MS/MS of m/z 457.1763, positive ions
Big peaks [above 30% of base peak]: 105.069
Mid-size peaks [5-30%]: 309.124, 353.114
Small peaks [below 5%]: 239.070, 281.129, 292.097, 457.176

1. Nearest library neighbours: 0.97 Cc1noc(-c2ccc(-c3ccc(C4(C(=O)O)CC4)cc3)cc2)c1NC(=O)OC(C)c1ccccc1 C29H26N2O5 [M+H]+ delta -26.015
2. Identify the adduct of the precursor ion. [M+H]+
3. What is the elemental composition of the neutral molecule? C27H24N2O5
4. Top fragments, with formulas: 353.114 C19H17N2O5+; 309.124 C18H17N2O3+; 105.069 C8H9+
5. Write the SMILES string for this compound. Cc1noc(-c2ccc(-c3ccc(CC(=O)O)cc3)cc2)c1NC(=O)OC(C)c1ccccc1
6. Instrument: Orbitrap ID-X
7. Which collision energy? 15% (normalized)
